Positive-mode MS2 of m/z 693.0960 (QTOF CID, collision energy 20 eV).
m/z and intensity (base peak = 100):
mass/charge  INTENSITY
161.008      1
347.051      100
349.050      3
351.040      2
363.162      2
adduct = [2M+H]+
formula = C16H14N2O3S2
rdbe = 11
